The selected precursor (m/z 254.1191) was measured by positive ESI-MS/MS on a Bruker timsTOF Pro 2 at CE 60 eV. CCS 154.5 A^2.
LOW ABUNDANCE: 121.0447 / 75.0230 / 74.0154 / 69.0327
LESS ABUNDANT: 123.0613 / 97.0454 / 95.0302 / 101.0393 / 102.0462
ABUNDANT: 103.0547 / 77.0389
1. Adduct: [M+H]+
2. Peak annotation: 123.0613 C8H8F+; 121.0447 C8H6F+; 103.0547 C8H7+; 102.0462 C8H6+; 97.0454 C6H6F+; 95.0302 C6H4F+; 77.0389 C6H5+; 75.0230 C6H3+
3. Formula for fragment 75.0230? C6H3+
4. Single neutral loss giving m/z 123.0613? C5H9NO3
5. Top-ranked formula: C13H16FNO3
6. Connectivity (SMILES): CC(CC(=O)O)NC(=O)C(C)c1cccc(F)c1
